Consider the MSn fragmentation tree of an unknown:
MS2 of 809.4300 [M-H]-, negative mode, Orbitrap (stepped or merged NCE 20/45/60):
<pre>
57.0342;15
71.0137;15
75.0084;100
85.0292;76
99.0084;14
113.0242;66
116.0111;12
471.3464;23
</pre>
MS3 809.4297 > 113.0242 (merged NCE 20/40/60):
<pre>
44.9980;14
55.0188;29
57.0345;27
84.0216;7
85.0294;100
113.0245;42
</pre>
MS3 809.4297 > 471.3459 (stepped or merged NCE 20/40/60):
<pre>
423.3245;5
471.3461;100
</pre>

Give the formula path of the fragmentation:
C42H65O15- -(C37H60O12)-> C5H5O3-
C42H65O15- -(C12H18O11)-> C30H47O4-
Question: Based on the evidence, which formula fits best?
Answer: C42H66O15
Question: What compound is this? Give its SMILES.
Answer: CC1(C)CCC2(C(=O)OC3OC(CO)C(O)C(O)C3O)CCC3(C)C(=CCC4C5(C)CC(O)C(OC6OC(C(=O)O)C(O)C(O)C6O)C(C)(C)C5CCC43C)C2C1
Question: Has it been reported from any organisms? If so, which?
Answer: Galium rivale
